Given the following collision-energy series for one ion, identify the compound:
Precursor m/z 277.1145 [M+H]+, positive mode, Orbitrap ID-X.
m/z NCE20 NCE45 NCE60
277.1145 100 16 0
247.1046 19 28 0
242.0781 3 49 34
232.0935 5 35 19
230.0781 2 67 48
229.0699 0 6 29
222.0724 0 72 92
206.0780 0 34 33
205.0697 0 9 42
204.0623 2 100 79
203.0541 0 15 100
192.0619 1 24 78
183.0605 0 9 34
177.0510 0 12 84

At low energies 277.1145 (C15H15F2N2O+) dominates the spectrum; 203.0541 (C12H7F2N+) does so at high energies.
Formula	C15H14F2N2O
Smiles	NC1CCOC1c1cncc(-c2cc(F)cc(F)c2)c1
Name	rac-(2R,3S)-2-[5-(3,5-difluorophenyl)pyridin-3-yl]oxolan-3-amine
